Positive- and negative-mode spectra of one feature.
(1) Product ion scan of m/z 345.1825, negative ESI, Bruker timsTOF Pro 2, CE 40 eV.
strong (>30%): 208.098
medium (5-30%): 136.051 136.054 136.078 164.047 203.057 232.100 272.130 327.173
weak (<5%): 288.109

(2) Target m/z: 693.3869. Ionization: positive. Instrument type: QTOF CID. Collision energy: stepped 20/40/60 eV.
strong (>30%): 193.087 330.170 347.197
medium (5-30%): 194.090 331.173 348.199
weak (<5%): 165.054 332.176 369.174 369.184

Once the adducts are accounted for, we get 346.1898 from 345.1825 as [M-H]-, 346.1898 from 693.3869 as [2M+H]+.
{"formula": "C19H26N2O4", "fragments": "from the [2M+H]+ precursor, 347.197 C19H27N2O4+, 330.170 C19H24NO4+, 193.087 C11H13O3+, 165.054 C9H9O3+", "smiles": "CCOc1ccc(C(=O)NC2C3CCC(C3)C2C(N)=O)cc1OCC"}
